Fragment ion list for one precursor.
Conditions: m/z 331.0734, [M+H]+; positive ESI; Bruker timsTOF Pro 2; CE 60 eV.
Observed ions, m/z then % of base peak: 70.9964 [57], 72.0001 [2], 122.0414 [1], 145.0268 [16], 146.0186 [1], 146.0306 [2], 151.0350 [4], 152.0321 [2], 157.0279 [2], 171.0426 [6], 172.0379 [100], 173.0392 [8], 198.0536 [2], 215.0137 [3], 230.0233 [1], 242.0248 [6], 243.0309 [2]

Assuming [M+H]+, what neutral mass results? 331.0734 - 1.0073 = 330.0661 Da.
formula_candidates=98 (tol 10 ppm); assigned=C14H13F3N2O2S; error=+3.5 ppm; rdbe=8
Subformula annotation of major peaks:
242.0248 C11H7F3NS+, loss of C3H7NO2
145.0268 C7H4F3+, loss of C7H10N2O2S
Pretty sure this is COCC(=O)NCc1csc(-c2ccc(C(F)(F)F)cc2)n1 - formula checks out as C14H13F3N2O2S.
